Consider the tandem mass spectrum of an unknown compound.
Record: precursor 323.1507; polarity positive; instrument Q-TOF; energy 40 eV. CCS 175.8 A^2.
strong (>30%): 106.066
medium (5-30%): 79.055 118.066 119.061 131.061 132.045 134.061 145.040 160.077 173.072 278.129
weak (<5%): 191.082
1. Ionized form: [M+H]+
2. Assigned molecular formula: C18H18N4O2
3. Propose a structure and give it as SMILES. NC(=O)C(NC(=O)CCn1cnc2ccccc21)c1ccccc1
